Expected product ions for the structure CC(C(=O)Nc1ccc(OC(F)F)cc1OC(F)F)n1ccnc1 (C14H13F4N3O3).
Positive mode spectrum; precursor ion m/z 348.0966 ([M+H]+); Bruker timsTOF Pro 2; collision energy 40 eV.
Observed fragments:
69.046 376 C3H5N2+
95.061 132
123.056 110
134.060 95
143.062 213
144.045 68
162.055 185
164.051 94
184.057 96 C9H8F2NO+
186.037 421
197.042 81
202.068 100 C9H10F2NO2+
204.027 124 C8H5F3NO2+
204.063 84
212.052 769 C10H8F2NO2+
230.063 102 C10H10F2NO3+
232.059 999
237.054 164
252.065 127 C10H10F4NO2+
348.097 128 C14H14F4N3O3+
